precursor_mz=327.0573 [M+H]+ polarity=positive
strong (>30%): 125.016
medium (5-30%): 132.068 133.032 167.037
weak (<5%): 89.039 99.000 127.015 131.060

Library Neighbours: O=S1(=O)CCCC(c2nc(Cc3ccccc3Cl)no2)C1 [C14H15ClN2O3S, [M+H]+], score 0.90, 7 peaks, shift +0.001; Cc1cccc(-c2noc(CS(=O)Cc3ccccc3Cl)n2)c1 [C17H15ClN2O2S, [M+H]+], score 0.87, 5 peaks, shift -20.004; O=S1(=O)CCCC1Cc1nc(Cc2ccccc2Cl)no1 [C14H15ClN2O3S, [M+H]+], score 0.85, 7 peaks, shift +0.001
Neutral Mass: 326.0492
Formula: C14H15ClN2O3S
Fragments: 167.037 C8H8ClN2+; 133.032 C5H9O2S+; 132.068 C8H8N2+; 125.016 C7H6Cl+; 89.039 C7H5+
Smiles: O=S1(=O)CCC(Cc2nc(Cc3ccccc3Cl)no2)C1
Name: 3-({3-[(2-chlorophenyl)methyl]-1,2,4-oxadiazol-5-yl}methyl)-1lambda6-thiolane-1,1-dione
Instrument: Bruker timsTOF Pro 2
Collision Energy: 40 eV
Ccs: 165.9
